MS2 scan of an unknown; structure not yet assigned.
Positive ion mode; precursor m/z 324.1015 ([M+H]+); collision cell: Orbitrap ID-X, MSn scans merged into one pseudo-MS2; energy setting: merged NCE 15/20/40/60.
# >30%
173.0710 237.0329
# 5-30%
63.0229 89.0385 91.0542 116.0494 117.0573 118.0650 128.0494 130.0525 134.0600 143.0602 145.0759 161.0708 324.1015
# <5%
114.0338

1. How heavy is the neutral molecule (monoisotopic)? 323.0940
2. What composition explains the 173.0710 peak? C10H9N2O+
3. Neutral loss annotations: C4H9NO (morpholine) to 237.0329
4. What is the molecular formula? C14H17N3O4S
5. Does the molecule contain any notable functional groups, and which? methoxy; aniline nitrogen; sulfonamide; benzene ring; pyridine; morpholine
6. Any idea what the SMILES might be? COc1ccc2cccc(NS(=O)(=O)N3CCOCC3)c2n1
